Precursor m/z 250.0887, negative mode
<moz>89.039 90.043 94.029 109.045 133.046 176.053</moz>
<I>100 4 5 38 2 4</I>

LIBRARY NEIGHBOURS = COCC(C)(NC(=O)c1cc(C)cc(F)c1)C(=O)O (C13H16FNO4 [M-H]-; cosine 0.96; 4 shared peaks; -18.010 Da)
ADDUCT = [M-H]-
NEUTRAL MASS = 251.0958
FORMULA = C13H14FNO3
RDBE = 7
SMILES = Cc1ccc(C(=O)N(CC(=O)O)C2CC2)cc1F
INSTRUMENT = Bruker timsTOF Pro 2
COLLISION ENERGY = 60 eV
CCS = 159.8
